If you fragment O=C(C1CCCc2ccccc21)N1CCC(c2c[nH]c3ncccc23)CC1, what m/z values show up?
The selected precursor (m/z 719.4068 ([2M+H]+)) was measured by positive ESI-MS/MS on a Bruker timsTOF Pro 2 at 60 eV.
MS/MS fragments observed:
[202.134, 100], [360.205, 57], [131.086, 13], [119.059, 9], [84.082, 8], [203.141, 4]
